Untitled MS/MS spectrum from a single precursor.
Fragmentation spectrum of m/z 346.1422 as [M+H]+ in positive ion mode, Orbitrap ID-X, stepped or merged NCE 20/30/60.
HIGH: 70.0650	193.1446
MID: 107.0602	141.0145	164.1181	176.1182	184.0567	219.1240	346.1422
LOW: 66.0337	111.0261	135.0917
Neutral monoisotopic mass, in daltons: 345.1356. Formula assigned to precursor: C17H21ClN5O+. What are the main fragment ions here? 219.1240 C11H15N4O+; 193.1446 C10H17N4+; 70.0650 C4H8N+. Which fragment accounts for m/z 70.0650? C4H8N+. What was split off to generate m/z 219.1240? C6H6ClN. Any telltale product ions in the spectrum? 70.0650 = pyrrolinium (proline/pyrrolidine immonium). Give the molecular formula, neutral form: C17H20ClN5O. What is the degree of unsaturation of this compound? 10. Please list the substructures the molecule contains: aniline nitrogen, urea, benzene ring, pyrrolidine, pyrimidine, aryl chloride. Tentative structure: Cc1cc(N2CCCC2)nc(CNC(=O)Nc2ccccc2Cl)n1.
